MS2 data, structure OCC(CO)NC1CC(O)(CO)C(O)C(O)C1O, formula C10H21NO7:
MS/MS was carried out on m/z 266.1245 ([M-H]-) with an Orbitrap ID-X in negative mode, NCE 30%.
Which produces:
strong (>30%): 146.0602 152.0709 [C8H10NO2-] 164.0707 182.0813 [C9H12NO3-] 266.1230 [C10H20NO7-]
medium (5-30%): 85.0289 [C4H5O2-] 134.0603 155.0342 [C7H7O4-] 174.0762 [C7H12NO4-] 198.0758 [C9H12NO4-] 212.0916 [C10H14NO4-]
